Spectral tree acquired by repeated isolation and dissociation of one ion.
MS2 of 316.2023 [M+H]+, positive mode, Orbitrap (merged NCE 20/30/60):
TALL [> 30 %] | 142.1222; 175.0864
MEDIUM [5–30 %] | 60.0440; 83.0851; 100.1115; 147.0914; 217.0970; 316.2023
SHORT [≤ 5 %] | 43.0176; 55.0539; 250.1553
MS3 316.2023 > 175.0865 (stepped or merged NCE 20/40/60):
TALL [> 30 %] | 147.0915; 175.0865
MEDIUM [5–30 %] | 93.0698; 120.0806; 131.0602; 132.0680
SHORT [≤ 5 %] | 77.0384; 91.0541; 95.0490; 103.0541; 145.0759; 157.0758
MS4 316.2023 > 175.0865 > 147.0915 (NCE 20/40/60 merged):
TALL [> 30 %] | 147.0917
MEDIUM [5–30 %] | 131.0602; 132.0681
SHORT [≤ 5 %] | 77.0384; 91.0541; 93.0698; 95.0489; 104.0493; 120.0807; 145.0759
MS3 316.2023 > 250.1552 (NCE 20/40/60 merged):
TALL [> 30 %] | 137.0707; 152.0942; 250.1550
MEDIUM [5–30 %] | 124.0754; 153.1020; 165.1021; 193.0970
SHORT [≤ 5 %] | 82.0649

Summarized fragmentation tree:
C18H26N3O2+ -(C8H15NO)-> C10H11N2O+ -(CO)-> C9H11N2+
Empirical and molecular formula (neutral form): C18H25N3O2. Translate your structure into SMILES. Cc1cc2c(cc1C)NC(CC(=O)NC1CCCCC1)C(=O)N2.
